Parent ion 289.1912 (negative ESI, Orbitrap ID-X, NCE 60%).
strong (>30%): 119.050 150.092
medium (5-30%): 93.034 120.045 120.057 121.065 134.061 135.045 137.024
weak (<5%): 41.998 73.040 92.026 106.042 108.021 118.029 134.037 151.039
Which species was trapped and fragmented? [M-H]-. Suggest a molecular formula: C17H26N2O2. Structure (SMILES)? CC(c1cccc(O)c1)N(C)C(=O)NC1CCCCCC1.
